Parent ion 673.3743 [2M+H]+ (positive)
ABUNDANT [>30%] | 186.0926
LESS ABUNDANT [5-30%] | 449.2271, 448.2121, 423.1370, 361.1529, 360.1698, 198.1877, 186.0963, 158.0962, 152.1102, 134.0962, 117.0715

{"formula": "C21H24N2O2", "precursor_ion": "C42H49N4O4+", "fragments": "186.0926 C12H12NO+, 158.0962 C11H12N+, 134.0962 C9H12N+, 117.0715 C9H9+", "groups": "amide; alcohol; benzene ring; indole", "smiles": "c1cccc(CC(O)CNC(=O)CCCc2c[nH]c3ccccc23)c1", "instrument": "Bruker timsTOF Pro 2", "collision_energy": "60 eV", "ccs": "258.2"}
